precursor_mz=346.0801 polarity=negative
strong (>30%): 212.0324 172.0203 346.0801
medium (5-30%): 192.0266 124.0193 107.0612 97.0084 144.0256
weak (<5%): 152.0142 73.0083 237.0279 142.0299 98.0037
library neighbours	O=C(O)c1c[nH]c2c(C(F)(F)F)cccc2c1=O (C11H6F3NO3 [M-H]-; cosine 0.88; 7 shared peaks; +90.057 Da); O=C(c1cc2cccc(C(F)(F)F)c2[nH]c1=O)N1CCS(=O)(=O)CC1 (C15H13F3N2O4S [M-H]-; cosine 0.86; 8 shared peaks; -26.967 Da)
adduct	[M-H]-
candidate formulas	C9H16F3N5O4S (-0.4 ppm), C17H12F3N3O2 (-2.3 ppm), C14H13N5O6 (+2.3 ppm), C8H14F4N7O2P (-2.6 ppm); 46 CHNOPSFCl formulas within 5 ppm
formula	C17H12F3N3O2
smiles	Cc1ccnc(NC(=O)c2c[nH]c3c(C(F)(F)F)cccc3c2=O)c1
instrument	Orbitrap ID-X, MSn scans merged into one pseudo-MS2
collision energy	NCE 20/40/45/60 merged
